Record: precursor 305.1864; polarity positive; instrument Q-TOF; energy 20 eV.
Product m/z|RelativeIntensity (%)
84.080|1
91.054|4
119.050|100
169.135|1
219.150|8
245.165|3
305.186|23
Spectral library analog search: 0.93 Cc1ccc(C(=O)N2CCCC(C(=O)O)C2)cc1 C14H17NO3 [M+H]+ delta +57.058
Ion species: [M+H]+
Identify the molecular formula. C17H24N2O3
Notes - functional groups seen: amide; methoxy; benzene ring; piperidine
Elucidated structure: Cc1ccccc1C(=O)NC1CCN(C(=O)C(C)OC)CC1
